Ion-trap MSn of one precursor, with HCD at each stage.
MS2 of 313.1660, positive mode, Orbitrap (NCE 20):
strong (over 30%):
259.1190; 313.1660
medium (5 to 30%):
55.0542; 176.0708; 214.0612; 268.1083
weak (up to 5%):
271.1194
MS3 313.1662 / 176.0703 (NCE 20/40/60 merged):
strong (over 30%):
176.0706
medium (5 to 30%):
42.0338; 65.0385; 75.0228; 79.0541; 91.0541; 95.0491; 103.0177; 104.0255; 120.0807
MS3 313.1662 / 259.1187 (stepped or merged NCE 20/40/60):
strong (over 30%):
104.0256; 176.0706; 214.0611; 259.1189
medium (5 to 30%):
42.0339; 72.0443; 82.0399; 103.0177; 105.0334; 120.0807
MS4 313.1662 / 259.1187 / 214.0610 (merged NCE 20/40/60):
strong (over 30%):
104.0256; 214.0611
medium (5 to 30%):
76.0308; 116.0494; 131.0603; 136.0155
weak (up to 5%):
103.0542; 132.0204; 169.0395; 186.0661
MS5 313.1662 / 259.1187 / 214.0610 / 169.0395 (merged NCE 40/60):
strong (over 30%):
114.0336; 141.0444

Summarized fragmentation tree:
C17H21N4O2+, minus C7H11N3 gives C10H10NO2+
C17H21N4O2+, minus C4H6 gives C13H15N4O2+, minus C2H7N gives C11H8N3O2+, minus CH3NO gives C10H5N2O+
1. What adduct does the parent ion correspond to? [M+H]+
2. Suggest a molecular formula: C17H20N4O2
3. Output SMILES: CN(C)C(=O)c1ccc(C(=O)Nc2cnn(CC3CC3)c2)cc1
